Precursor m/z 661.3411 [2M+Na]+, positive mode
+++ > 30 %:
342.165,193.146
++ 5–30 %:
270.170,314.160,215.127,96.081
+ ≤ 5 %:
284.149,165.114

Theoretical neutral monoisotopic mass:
319.1757
Formula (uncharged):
C14H21N7O2
What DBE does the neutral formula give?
8
Q: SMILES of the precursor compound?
CCn1ncnc1CN1CCCC(n2cc(C(=O)OC)nn2)C1
Exam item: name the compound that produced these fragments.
methyl 1-{1-[(1-ethyl-1H-1,2,4-triazol-5-yl)methyl]piperidin-3-yl}-1H-1,2,3-triazole-4-carboxylate
Which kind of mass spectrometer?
Bruker timsTOF Pro 2
CE:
stepped 20/40/60 eV
Collision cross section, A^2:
238.2
